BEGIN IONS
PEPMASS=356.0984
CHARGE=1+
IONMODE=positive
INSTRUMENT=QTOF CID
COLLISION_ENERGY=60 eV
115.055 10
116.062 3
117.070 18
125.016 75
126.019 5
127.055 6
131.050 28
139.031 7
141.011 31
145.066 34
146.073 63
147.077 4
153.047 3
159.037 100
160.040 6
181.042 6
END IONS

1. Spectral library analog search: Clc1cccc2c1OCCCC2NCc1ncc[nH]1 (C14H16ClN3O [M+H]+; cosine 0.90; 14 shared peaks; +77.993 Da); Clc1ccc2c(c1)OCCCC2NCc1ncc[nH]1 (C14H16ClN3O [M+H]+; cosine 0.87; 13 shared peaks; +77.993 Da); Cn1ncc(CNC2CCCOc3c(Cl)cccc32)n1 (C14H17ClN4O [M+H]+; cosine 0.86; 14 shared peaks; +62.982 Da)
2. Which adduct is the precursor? [M+H]+
3. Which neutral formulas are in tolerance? C16H16ClF2N3O2 (+3.4 ppm), C22H14ClN3 (+9.9 ppm), C17H19F2NOS2 (+9.9 ppm); 102 CHNOPSFCl formulas within 10 ppm
4. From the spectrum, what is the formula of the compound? C16H16ClF2N3O2
5. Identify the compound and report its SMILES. O=C(NC1CCCOc2cc(Cl)ccc21)c1ccn(CC(F)F)n1
